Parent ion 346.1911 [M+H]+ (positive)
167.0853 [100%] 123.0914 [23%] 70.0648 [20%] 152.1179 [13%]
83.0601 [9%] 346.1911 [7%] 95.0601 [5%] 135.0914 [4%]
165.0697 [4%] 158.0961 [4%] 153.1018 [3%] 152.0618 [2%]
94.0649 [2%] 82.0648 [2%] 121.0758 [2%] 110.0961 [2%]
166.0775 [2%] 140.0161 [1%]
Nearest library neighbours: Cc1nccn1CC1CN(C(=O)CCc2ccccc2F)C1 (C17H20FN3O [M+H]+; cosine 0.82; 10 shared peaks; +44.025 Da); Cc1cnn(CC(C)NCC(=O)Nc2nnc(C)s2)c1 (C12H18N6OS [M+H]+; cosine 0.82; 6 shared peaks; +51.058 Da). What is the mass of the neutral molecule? 345.1841. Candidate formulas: C22H23N3O (-0.8 ppm), C13H29ClFN3O4 (+2.2 ppm), C15H20FN9 (+3.6 ppm); 18 CHNOPSFCl formulas within 5 ppm. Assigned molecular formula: C22H23N3O. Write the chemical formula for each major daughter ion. 167.0853 C13H11+; 152.1179 C8H14N3+; 123.0914 C7H11N2+; 83.0601 C4H7N2+; 70.0648 C4H8N+. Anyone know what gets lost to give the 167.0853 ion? C9H13N3O. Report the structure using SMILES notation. Cc1nccn1CC1CN(C(=O)C(c2ccccc2)c2ccccc2)C1. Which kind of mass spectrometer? Orbitrap ID-X. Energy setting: 45% (normalized).
